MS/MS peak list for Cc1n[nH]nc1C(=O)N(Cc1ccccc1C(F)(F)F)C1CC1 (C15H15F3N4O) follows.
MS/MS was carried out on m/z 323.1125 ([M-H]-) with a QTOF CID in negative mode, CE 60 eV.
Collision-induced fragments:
strong (>30%): 65.9987 145.0268
medium (5-30%): 82.0406 92.0506 108.0332 109.0289 121.0410 134.0410 152.0333 170.0609 200.0394 200.0634
Collision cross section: 173.0
